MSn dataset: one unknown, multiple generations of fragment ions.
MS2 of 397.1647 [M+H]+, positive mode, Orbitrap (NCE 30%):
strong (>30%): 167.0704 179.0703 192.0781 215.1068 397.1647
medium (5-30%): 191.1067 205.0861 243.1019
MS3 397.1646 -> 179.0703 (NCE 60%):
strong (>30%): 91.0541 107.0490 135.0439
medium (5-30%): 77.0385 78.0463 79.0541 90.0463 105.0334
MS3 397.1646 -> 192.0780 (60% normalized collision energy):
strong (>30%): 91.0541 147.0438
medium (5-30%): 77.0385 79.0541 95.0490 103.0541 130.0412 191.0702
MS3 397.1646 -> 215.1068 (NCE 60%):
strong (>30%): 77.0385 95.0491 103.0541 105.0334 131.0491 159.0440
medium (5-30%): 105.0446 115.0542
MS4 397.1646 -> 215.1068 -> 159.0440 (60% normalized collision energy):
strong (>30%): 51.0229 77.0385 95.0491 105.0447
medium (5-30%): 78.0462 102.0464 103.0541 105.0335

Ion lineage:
C23H25O6+ -(C13H14O3)-> C10H11O3+
C23H25O6+ -(C12H13O3)-> C11H12O3+
C23H25O6+ -(C9H10O4)-> C14H15O2+ -(C4H8)-> C10H7O2+
formula	C23H24O6
class	Isoflavonoids
np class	Shikimates and Phenylpropanoids / Isoflavonoids / Rotenoids
name	Dihydrorotenone
smiles	c12cc(OC)c(OC)cc1C1C(=O)c3ccc4c(c3OC1CO2)CC(C(C)C)O4
